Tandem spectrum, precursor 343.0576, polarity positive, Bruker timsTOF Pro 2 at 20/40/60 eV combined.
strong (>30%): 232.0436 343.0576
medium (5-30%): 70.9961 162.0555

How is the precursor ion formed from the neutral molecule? [M+H]+. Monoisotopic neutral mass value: 342.0497. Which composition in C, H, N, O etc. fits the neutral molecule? C17H14N2O2S2. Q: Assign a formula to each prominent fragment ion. 232.0436 C12H10NO2S+. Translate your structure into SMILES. COC(=O)c1cccc(-c2nc(CSc3ccccn3)cs2)c1.
